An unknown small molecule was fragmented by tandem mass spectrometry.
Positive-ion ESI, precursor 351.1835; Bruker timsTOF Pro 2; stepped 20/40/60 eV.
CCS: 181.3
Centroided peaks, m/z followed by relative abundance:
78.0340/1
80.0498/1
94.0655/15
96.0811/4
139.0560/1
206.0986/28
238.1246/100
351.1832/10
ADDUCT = [M+H]+
FORMULA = C17H23FN4O3
GROUPS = methoxy, tertiary amine, benzene ring, pyrrolidine, aryl fluoride
SMILES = CCn1c(C2CC(OC)CN2CCOc2ccccc2F)n[nH]c1=O
NAME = 4-ethyl-3-[(2S,4S)-1-[2-(2-fluorophenoxy)ethyl]-4-methoxypyrrolidin-2-yl]-4,5-dihydro-1H-1,2,4-triazol-5-one
